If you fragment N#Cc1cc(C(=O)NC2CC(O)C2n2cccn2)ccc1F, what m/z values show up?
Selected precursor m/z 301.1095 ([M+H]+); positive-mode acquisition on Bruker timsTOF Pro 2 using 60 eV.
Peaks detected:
large, above 30% of base peak	100.018,120.025,148.027
medium, 5-30%	69.046,93.013
small, below 5%	81.045,99.012,110.039
